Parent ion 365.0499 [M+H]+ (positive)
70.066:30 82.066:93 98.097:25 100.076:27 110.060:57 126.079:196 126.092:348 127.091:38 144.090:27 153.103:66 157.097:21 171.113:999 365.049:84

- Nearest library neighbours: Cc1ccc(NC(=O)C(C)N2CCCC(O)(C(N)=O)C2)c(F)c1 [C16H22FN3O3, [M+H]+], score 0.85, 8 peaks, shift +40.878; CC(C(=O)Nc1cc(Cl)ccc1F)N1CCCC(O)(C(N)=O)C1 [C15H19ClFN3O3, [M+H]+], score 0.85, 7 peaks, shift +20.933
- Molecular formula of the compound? C14H18Cl2N2O3S
- Groups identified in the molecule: amide, alcohol, tertiary amine, benzene ring, piperidine, aryl chloride
- Output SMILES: NC(=O)C1(O)CCCN(CC[S+]([O-])c2cc(Cl)ccc2Cl)C1
- Common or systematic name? 1-[2-(2,5-dichlorobenzenesulfinyl)ethyl]-3-hydroxypiperidine-3-carboxamide
- Which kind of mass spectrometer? Bruker timsTOF Pro 2
- Energy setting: 20/40/60 eV combined
- CCS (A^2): 175.9
